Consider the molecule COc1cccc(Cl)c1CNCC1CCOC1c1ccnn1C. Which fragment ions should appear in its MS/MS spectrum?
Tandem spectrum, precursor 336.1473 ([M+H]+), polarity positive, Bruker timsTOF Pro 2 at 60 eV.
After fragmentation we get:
```
89.040 19 "C7H5+"
91.055 7 "C7H7+"
99.000 11 "C5H4Cl+"
125.016 100 "C7H6Cl+"
127.031 4 "C7H8Cl+"
155.026 8 "C8H8ClO+"
```
